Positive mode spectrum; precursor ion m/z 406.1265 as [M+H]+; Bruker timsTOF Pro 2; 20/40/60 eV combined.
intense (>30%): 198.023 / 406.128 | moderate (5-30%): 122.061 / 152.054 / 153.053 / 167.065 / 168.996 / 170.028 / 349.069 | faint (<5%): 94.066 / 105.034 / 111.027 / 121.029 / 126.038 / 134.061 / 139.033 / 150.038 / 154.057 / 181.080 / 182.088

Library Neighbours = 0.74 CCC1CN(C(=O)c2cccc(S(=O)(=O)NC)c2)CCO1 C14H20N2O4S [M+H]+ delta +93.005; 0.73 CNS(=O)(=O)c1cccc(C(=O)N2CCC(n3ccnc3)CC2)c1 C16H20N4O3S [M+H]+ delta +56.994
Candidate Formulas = C19H23N3O3S2 (+2.8 ppm), C10H20F5N3O8 (+5.4 ppm), C16H25Cl2N5OS (+8.7 ppm); 157 CHNOPSFCl formulas within 10 ppm
Formula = C19H23N3O3S2
Diagnostic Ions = 105.034 = benzoyl
Name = N-cyclopropyl-3-[methyl(2-methyl-4,5,6,7-tetrahydro-1,3-benzothiazol-7-yl)sulfamoyl]benzamide
Smiles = Cc1nc2c(s1)C(N(C)S(=O)(=O)c1cccc(C(=O)NC3CC3)c1)CCC2
